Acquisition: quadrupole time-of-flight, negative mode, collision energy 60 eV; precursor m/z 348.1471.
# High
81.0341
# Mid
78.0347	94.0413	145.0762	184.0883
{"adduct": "[M-H]-", "neutral_mass": "349.1539", "precursor_ion": "C19H18N5O2-", "fragments": "184.0883 C11H10N3-, 94.0413 C4H4N3-, 78.0347 C5H4N-", "formula": "C19H19N5O2", "rdbe": "13", "groups": "amide; benzene ring; pyridine; pyrazole", "smiles": "Cc1cccc(Cn2nccc2NC(=O)C(=O)NCc2cccnc2)c1"}
